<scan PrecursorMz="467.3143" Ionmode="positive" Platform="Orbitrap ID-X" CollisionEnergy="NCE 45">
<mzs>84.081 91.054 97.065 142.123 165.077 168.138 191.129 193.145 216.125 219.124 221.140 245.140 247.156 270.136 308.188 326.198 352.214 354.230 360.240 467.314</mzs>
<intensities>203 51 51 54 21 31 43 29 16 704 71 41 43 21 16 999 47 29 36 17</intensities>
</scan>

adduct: [M+H]+
formula: C26H38N6O2
smiles: C1CN(CC2CCCOC2)CCN1c1ncc(C(=O)NCc2ccccc2)c(NCC(C)C)n1
